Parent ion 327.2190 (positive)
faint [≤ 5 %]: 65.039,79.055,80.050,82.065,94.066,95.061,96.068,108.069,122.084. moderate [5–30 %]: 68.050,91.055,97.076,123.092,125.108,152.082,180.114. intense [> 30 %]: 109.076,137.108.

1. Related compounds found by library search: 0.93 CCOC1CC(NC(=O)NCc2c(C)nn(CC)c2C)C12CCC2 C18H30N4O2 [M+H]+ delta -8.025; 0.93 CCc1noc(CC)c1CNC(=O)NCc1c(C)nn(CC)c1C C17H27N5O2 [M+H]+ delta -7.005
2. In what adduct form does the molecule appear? [M+H]+
3. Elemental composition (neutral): C19H26N4O
4. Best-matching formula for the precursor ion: C19H27N4O+
5. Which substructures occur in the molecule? urea; benzene ring; pyrazole
6. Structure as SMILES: O=C(NCc1c(C)nn(CC)c1C)N1CC(C)C1c1ccccc1
7. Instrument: Bruker timsTOF Pro 2
8. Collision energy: 60 eV
9. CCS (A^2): 183.6
